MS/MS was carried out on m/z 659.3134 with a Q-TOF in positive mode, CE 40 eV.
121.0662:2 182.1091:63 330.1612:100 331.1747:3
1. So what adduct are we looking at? [2M+H]+
2. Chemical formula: C18H20FN3O2
3. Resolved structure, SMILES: COc1cccc(CC(=O)N2CCN(c3ncccc3F)CC2)c1
